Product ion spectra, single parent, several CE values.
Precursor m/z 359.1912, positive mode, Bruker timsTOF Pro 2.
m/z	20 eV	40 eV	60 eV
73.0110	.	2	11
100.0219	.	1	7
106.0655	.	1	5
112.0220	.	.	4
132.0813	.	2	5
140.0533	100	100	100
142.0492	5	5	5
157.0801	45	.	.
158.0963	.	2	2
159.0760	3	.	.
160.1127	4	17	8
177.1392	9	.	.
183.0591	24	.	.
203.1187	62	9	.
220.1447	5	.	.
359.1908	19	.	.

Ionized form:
[M+H]+
Which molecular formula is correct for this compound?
C19H26N4OS
Q: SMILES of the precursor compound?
CC(C)(NC(=O)NC1CCN(c2ccccc2)CC1)c1nc(C)cs1
Proper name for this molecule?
3-[2-(4-methyl-1,3-thiazol-2-yl)propan-2-yl]-1-(1-phenylpiperidin-4-yl)urea
